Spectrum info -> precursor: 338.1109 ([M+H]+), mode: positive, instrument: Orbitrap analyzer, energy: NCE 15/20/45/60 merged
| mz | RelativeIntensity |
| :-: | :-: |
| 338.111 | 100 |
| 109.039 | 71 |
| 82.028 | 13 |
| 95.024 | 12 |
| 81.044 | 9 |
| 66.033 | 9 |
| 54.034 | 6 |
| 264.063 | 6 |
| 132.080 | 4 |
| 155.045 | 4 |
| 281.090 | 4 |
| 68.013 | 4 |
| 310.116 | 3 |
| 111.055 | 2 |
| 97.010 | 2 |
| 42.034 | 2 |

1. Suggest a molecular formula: C16H14F3N3O2
2. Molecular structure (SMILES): C(F)(F)(F)C1CCN(C(=O)c2ccnc(OC)n2)c2ccccc21
